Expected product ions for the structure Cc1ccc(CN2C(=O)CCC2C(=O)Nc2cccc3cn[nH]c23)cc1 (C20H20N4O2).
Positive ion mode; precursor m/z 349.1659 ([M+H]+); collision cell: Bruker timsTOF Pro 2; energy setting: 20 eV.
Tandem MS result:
(105.0708, 100) = C8H9+
(146.0723, 3) = C8H8N3+
(188.1080, 23) = C12H14NO+
(238.1346, 9)
(245.1042, 6) = C12H13N4O2+
(248.1198, 4)
(257.1040, 5) = C13H13N4O2+
(349.1664, 33) = C20H21N4O2+
CCS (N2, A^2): 180.8
